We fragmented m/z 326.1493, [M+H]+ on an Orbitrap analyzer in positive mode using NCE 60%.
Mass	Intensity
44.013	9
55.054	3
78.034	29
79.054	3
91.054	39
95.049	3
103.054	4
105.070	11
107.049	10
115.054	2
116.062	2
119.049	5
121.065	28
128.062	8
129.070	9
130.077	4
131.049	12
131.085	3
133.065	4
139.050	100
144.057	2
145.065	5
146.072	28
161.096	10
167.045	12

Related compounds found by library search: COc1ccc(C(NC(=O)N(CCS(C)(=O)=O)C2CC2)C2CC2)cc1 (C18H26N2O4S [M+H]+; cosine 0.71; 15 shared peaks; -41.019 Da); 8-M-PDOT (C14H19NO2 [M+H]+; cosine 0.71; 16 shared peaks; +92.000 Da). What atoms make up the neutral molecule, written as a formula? C18H19N3O3. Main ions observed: 146.072 C10H10O+; 131.049 C9H7O+; 121.065 C8H9O+; 91.054 C7H7+; 78.034 C5H4N+. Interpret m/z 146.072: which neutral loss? C8H10N3O2. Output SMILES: COc1ccc(C2CCN(C(=O)c3ccc(C(N)=O)cn3)C2)cc1.
